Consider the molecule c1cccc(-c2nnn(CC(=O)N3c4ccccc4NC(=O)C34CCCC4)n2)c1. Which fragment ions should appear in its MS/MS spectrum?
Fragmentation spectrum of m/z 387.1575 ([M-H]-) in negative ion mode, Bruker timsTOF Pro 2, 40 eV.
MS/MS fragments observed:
S (30-100%)	183.0930 [C12H11N2-],201.1039 [C12H13N2O-]
M (5-30%)	117.0465 [C7H5N2-],133.0410 [C7H5N2O-],181.0774 [C12H9N2-],185.0474 [C9H5N4O-],193.0773,225.1037 [C14H13N2O-]
W (0-5%)	131.0608 [C8H7N2-],173.1075 [C11H13N2-],199.0869 [C12H11N2O-],205.0774,240.1145,289.1325
